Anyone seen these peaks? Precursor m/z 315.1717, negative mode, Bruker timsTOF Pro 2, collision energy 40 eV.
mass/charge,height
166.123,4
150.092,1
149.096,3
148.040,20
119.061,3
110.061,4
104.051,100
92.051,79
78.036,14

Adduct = [M-H]-
Candidate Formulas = C18H24N2O3 (+0.9 ppm), C14H28F3O2P (+3.4 ppm), C18H27ClF2 (+6.5 ppm); 24 CHNOPSFCl formulas within 10 ppm
Formula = C18H24N2O3
Fragments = 148.040 C8H6NO2-; 104.051 C7H6N-; 92.051 C6H6N-
Smiles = CC(C)=CC1C(C(=O)NC(Cc2ccncc2)C(=O)O)C1(C)C
